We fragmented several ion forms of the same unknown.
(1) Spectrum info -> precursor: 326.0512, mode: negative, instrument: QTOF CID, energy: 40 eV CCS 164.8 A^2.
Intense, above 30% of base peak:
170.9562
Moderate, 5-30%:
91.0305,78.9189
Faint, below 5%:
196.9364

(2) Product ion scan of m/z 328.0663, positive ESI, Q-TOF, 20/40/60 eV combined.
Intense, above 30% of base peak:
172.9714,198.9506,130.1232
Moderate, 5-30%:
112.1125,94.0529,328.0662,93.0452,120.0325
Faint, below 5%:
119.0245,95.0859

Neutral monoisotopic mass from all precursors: 327.0585 from 326.0512 as [M-H]-; 327.0590 from 328.0663 as [M+H]+.
- So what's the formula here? C13H18BrN3O2
- Give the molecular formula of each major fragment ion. from the [M+H]+ precursor, 198.9506 C6H4BrN2O+; 172.9714 C5H6BrN2+; 130.1232 C7H16NO+; 112.1125 C7H14N+; 94.0529 C5H6N2+
- Inferred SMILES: CC(C)(O)CN(C(=O)Nc1ccncc1Br)C1CC1
- Chemical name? 1-(3-bromopyridin-4-yl)-3-cyclopropyl-3-(2-hydroxy-2-methylpropyl)urea
